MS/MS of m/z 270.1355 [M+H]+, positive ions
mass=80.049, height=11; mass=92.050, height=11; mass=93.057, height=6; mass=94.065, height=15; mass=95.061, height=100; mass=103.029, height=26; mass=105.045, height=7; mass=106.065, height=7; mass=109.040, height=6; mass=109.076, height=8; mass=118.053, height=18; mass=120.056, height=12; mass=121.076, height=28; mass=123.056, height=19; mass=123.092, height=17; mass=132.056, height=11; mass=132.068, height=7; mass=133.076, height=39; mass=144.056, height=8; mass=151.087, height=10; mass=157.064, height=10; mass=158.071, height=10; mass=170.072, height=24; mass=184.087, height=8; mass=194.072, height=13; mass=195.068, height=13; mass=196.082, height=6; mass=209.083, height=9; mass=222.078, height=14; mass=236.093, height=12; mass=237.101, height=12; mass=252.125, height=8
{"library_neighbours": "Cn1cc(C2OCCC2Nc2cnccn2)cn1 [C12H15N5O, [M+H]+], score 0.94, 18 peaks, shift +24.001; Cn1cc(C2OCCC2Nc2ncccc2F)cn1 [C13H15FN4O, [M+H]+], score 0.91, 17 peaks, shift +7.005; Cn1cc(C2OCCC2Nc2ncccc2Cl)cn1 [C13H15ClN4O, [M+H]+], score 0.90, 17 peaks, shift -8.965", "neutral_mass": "269.1277", "candidate_formulas": "C14H15N5O (+2.1 ppm), C11H16FN5O2 (-2.2 ppm), C13H20ClN3O (-4.7 ppm), C10H23NO5S (-5.5 ppm), C11H21F2NO2S (+7.9 ppm); 15 CHNOPSFCl formulas within 10 ppm", "formula": "C14H15N5O", "fragments": "170.072 C10H8N3+; 133.076 C8H9N2+; 121.076 C7H9N2+; 103.029 C6H3N2+; 95.061 C5H7N2+", "rdbe": "10", "smiles": "Cn1cc(C2OCCC2Nc2cc(C#N)ccn2)cn1", "instrument": "Bruker timsTOF Pro 2", "collision_energy": "40 eV", "ccs": "165.3"}
